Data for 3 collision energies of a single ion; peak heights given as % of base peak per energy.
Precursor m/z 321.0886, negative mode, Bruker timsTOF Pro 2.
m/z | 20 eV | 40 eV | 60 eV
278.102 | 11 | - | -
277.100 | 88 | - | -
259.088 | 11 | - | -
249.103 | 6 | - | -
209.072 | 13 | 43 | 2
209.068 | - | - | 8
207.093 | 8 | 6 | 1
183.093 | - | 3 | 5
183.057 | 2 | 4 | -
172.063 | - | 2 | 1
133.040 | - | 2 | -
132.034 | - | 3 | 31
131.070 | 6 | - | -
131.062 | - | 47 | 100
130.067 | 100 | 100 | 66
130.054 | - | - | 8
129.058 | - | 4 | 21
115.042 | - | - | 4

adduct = [M-H]-
fragments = 277.100 C17H13N2O2-; 259.088 C17H11N2O-; 209.072 C13H9N2O-; 132.034 C7H4N2O-
formula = C18H14N2O4
smiles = O=C(O)c1coc(C(=O)Nc2ccccc2Nc2ccccc2)c1
